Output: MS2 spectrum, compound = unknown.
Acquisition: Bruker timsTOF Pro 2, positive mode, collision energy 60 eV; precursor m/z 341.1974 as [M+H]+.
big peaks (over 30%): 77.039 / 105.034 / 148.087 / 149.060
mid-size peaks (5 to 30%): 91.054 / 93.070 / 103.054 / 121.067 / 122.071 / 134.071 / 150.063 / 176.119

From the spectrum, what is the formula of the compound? C19H24N4O2
Putative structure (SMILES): Cc1ccc(N2CCCC(NCc3cccc4c3OCCO4)C2)nn1
